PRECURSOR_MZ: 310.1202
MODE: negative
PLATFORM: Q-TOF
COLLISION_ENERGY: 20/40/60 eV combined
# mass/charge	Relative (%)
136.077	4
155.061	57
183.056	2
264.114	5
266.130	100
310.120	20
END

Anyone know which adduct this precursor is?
[M-H]-
Give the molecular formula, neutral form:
C17H17N3O3
Give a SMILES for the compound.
O=C(O)C1CCCCN1C(=O)c1cnc(-c2ccccc2)nc1
